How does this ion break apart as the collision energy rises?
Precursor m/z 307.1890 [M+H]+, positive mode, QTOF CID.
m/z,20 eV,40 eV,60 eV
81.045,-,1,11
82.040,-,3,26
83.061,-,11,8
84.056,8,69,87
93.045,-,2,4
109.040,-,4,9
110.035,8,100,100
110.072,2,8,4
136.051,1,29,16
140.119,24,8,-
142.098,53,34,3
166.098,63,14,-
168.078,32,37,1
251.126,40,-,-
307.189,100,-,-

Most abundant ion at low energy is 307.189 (C14H23N6O2+); at high energy it is 110.035 (C4H4N3O+).
Question: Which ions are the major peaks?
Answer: 251.126 C10H15N6O2+; 168.078 C7H10N3O2+; 166.098 C8H12N3O+; 142.098 C6H12N3O+; 140.119 C7H14N3+; 136.051 C6H6N3O+; 110.035 C4H4N3O+; 84.056 C3H6N3+
Question: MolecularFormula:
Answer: C14H22N6O2
Question: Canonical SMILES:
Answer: COCCn1cc(NC(=O)Nc2ccnn2CC(C)C)cn1
